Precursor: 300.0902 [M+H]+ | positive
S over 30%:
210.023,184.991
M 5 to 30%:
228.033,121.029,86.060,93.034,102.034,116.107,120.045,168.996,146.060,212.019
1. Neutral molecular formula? C13H17NO5S
2. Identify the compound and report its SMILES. CCC1COCCN1S(=O)(=O)c1ccccc1C(=O)O
3. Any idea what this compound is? 2-[(3-ethylmorpholin-4-yl)sulfonyl]benzoic acid
4. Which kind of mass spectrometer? Bruker timsTOF Pro 2
5. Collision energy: stepped 20/40/60 eV
6. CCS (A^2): 156.9
